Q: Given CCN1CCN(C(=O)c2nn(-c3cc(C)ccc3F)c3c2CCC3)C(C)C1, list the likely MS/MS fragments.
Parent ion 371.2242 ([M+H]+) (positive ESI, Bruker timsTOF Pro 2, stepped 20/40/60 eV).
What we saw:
(149.0644,18), (187.0675,3), (215.0986,4), (242.1095,4), (243.0941,100), (286.1360,5), (300.1518,3), (314.1674,6), (328.1833,3), (371.2247,62)
Ion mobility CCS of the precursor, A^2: 190.4
